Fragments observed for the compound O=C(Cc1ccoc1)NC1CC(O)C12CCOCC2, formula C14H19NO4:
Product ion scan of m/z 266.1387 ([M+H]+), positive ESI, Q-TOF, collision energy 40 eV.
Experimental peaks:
77.040|0.320 [C6H5+],79.055|0.244 [C6H7+],81.035|1.000 [C5H5O+],91.055|0.251 [C7H7+],93.071|0.442 [C7H9+],95.086|0.331 [C7H11+]
96.082|0.216 [C6H10N+],97.065|0.137 [C6H9O+],105.071|0.493 [C8H9+],122.097|0.407 [C8H12N+],123.081|0.412 [C8H11O+],140.108|0.286 [C8H14NO+]
CCS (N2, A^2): 157.1
